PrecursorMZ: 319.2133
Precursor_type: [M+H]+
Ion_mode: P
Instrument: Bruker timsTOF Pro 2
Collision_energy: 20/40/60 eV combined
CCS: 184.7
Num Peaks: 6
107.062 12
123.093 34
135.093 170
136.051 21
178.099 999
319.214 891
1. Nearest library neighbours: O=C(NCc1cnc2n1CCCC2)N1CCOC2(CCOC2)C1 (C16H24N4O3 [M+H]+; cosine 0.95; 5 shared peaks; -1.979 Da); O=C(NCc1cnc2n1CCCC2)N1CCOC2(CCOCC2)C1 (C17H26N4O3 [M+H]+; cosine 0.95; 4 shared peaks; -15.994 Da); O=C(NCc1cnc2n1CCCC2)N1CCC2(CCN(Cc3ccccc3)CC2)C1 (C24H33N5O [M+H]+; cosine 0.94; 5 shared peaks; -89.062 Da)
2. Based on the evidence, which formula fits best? C17H26N4O2
3. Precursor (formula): C17H27N4O2+
4. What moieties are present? urea; pyrrolidine; imidazole
5. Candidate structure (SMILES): O=C(NCc1cnc2n1CCCC2)N1CCC2(CCOCC2)C1
